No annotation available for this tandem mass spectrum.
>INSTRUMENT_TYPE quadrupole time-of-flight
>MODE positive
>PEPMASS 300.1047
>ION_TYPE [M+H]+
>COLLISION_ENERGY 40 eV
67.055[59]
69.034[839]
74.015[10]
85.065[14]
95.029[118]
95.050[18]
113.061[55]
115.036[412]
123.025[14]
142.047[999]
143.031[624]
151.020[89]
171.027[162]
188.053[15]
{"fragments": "143.031 C7H5F2O+; 142.047 C7H6F2N+; 69.034 C4H5O+", "formula": "C14H15F2NO4", "groups": "carboxylic acid; amide; benzene ring; aryl fluoride", "smiles": "O=C(CC1CCOC1)NC(C(=O)O)c1cc(F)ccc1F", "name": "2-(2,5-difluorophenyl)-2-[2-(oxolan-3-yl)acetamido]acetic acid"}
